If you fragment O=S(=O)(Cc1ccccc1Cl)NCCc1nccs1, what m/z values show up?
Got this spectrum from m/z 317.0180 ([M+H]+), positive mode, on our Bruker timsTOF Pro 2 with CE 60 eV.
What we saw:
m/z 125.0159 : 100; 89.0390 : 30; 99.0000 : 13; 90.0464 : 11; 100.0220 : 5
CCS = 164.0
